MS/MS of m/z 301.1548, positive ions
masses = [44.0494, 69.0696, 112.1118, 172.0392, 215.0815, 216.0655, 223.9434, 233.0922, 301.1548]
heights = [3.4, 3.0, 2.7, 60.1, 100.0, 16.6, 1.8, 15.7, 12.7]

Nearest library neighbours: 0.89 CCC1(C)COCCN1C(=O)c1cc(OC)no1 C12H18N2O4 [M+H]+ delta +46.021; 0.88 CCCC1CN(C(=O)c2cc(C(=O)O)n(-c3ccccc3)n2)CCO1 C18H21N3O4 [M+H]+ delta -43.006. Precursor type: [M+H]+. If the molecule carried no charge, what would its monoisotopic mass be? 300.1474. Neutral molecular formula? C17H20N2O3. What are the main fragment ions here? 233.0922 C12H13N2O3+; 216.0655 C12H10NO3+; 215.0815 C12H11N2O2+; 172.0392 C10H6NO2+; 44.0494 C2H6N+. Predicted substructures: amide; benzene ring; morpholine. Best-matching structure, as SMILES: CCC1(C)COCCN1C(=O)c1ccc(-c2cnco2)cc1. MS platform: Orbitrap ID-X. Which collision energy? 20% (normalized).
